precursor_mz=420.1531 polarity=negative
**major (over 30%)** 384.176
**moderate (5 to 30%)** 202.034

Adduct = [M+Cl]-
Formula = C16H22F3N7O
Fragments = 384.176 C16H21F3N7O-, 202.034 C6H3F3N5-
Smiles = CCCNC(=O)CN1CCC(Nc2cc(C(F)(F)F)nc3ncnn23)CC1
Instrument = Orbitrap ID-X, MSn scans merged into one pseudo-MS2
Collision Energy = NCE 15/20/40/60 merged
